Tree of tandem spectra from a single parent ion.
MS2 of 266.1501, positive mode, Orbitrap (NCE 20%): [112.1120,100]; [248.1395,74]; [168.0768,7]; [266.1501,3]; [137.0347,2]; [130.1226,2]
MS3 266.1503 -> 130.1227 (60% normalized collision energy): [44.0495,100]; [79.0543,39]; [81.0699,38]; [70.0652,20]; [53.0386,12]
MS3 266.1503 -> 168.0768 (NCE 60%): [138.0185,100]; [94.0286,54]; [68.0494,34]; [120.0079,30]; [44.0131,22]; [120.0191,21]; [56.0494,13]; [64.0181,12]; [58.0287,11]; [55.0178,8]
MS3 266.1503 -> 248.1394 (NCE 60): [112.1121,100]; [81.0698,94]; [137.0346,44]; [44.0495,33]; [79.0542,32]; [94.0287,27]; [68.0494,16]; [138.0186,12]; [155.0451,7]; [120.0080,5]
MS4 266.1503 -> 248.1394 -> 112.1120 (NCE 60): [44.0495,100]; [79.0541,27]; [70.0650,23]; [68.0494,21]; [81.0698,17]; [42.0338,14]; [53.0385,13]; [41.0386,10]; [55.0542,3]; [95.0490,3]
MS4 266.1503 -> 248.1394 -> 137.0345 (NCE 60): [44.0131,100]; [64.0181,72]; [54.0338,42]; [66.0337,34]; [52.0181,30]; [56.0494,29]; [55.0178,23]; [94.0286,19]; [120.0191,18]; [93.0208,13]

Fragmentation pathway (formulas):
C13H20N3O3+ -(C6H4N2O2)-> C7H16NO+
C13H20N3O3+ -(C6H10O)-> C7H10N3O2+
C13H20N3O3+ -(H2O)-> C13H18N3O2+ -(C6H4N2O2)-> C7H14N+
C13H20N3O3+ -(H2O)-> C13H18N3O2+ -(C7H13N)-> C6H5N2O2+
Adduct: [M+H]+
Formula: C13H19N3O3
Smiles: CN(CC1(O)CCCC1)C(=O)c1cc(C(N)=O)c[nH]1
